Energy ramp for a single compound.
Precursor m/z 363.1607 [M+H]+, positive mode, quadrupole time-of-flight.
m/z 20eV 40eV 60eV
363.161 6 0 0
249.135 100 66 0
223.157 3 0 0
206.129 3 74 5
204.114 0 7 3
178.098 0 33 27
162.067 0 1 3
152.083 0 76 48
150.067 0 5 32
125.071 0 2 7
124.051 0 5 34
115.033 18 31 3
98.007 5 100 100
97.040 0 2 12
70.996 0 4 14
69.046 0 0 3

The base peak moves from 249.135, C12H17N4O2+, at the lowest energy to 98.007, C4H4NS+, at the highest.
1. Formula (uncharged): C16H22N6O2S
2. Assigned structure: C(NC(=O)NC1CCN(c2nccn(CC)c2=O)CC1)c1cscn1
